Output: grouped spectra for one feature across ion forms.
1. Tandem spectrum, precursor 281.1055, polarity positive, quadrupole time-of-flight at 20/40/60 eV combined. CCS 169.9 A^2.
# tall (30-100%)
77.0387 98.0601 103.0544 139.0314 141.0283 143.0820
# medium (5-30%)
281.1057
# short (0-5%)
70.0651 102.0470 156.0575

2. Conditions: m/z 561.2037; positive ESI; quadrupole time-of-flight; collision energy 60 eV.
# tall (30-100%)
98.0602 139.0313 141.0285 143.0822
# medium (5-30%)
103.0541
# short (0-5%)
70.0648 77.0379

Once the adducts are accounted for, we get 280.0982 from 281.1055 as [M+H]+; 280.0982 from 561.2037 as [2M+H]+.
Question: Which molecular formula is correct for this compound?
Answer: C14H17ClN2O2
Question: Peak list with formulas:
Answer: from the [2M+H]+ precursor, 143.0822 C6H11N2O2+, 139.0313 C8H8Cl+, 103.0541 C8H7+, 98.0602 C5H8NO+
Question: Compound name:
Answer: (2R)-N-[(1S)-1-(2-chlorophenyl)ethyl]-6-oxopiperidine-2-carboxamide
Question: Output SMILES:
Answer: CC(NC(=O)C1CCCC(=O)N1)c1ccccc1Cl
